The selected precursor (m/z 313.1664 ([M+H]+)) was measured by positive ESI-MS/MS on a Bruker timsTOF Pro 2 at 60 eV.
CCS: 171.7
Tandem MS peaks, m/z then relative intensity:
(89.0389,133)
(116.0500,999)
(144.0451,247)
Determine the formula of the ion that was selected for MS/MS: C17H21N4O2+
Peak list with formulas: 144.0451 C9H6NO+; 116.0500 C8H6N+
Fragment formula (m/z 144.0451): C9H6NO+
For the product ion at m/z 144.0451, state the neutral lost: C8H15N3O
Q: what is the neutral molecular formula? C17H20N4O2
Annotated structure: O=C(c1ccc2[nH]ccc2c1)N1CCCC(N2CCNC2=O)C1
Name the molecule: 1-[1-(1H-indole-5-carbonyl)piperidin-3-yl]imidazolidin-2-one
